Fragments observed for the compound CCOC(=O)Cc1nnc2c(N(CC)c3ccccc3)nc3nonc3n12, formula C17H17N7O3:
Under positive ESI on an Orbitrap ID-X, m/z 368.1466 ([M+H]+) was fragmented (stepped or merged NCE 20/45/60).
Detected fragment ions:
**ABUNDANT** 368.146 [C17H18N7O3+]
**LESS ABUNDANT** 207.066 / 210.077 / 227.067 / 170.071 / 340.114 [C15H14N7O3+] / 268.093 [C12H10N7O+] / 220.061 / 93.057 [C6H7N+] / 144.055 / 120.080 [C8H10N+] / 169.051
